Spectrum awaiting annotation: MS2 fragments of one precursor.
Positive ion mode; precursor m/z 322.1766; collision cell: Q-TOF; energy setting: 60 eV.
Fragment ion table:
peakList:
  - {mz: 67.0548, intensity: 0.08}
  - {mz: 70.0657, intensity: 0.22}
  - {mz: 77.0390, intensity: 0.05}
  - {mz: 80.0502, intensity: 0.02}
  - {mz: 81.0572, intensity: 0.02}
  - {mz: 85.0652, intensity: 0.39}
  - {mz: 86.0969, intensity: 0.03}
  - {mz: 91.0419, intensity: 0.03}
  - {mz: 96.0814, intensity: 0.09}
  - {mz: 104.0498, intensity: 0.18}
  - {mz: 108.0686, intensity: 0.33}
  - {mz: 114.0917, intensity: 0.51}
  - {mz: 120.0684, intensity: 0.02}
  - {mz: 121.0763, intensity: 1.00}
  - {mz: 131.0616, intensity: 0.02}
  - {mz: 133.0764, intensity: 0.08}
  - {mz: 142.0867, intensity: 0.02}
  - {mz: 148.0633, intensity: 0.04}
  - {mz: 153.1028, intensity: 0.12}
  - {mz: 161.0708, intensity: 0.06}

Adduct [M+H]+ -> M = 322.1766 - 1.0073 = 321.1693 Da
Mass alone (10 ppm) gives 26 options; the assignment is C16H23N3O4, error +1.5 ppm, RDBE 7.
Major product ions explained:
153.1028 C8H13N2O+, loss of C8H11NO3
121.0763 C7H9N2+, loss of C9H15NO4
114.0917 C6H12NO+, loss of C10H12N2O3
108.0686 C6H8N2+, loss of C10H16NO4
104.0498 C7H6N+, loss of C9H18N2O4
85.0652 C5H9O+, loss of C11H15N3O3
70.0657 C4H8N+, loss of C12H16N2O4
Fragment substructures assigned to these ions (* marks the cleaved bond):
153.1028 *Nc1cc(CCOC)ccn1
121.0763 *CCc1ccnc(N*)c1
108.0686 *Cc1ccnc(N*)c1
104.0498 *CCc1ccnc(*)c1
Name: 2-(3-hydroxy-2-oxoazepan-1-yl)-N-[4-(2-methoxyethyl)pyridin-2-yl]acetamide; Formula: C16H23N3O4; SMILES: COCCc1ccnc(NC(=O)CN2CCCCC(O)C2=O)c1
